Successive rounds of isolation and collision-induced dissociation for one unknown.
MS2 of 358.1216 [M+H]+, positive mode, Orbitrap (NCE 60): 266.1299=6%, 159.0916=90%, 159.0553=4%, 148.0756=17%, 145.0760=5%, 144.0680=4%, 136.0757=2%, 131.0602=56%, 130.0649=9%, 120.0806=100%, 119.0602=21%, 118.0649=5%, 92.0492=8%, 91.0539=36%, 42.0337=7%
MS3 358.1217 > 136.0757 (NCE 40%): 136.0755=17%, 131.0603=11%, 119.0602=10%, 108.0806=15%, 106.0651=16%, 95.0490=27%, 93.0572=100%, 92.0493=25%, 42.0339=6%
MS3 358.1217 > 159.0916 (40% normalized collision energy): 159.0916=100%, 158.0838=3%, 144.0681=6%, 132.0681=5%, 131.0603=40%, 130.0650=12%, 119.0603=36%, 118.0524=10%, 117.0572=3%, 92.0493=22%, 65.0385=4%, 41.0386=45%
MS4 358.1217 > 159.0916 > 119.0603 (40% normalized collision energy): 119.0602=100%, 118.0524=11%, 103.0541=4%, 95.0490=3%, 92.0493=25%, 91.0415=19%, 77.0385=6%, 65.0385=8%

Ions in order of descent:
C18H20N3O3S+ -(C10H10N2O2S)-> C8H10NO+
C18H20N3O3S+ -(C8H9NO3S)-> C10H11N2+ -(C3H4)-> C7H7N2+
1. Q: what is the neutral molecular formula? C18H19N3O3S
2. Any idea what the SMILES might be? CN(C(=O)CN1c2ccccc2N(C2CC2)S1(=O)=O)c1ccccc1
